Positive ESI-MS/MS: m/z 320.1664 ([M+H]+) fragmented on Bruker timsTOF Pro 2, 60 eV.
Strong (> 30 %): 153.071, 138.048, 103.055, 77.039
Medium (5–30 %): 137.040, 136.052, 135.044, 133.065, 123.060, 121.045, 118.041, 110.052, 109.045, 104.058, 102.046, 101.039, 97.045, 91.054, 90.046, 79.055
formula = C18H22FNO3
smiles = COc1ccc(C(C)NCc2cccc(OC)c2OC)c(F)c1
